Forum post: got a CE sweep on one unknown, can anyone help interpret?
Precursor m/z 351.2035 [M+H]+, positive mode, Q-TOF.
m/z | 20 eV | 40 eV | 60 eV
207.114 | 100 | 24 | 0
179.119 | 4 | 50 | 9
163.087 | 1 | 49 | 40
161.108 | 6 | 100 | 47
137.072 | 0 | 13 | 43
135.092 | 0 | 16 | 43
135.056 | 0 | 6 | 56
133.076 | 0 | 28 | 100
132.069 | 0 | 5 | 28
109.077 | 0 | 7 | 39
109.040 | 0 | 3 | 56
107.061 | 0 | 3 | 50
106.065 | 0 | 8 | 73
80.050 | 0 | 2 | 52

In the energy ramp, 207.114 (C11H15N2O2+) starts as the base peak and 133.076 (C8H9N2+) ends as it.
Q: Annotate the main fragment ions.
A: 207.114 C11H15N2O2+, 179.119 C10H15N2O+, 163.087 C9H11N2O+, 161.108 C10H13N2+, 137.072 C7H9N2O+, 135.092 C8H11N2+, 135.056 C7H7N2O+, 133.076 C8H9N2+
Q: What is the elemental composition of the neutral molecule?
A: C17H26N4O4
Q: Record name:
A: 4-[1-ethyl-3-(oxan-4-yl)-1H-pyrazole-4-carbonyl]-N-methylmorpholine-2-carboxamide
Q: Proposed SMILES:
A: CCn1cc(C(=O)N2CCOC(C(=O)NC)C2)c(C2CCOCC2)n1
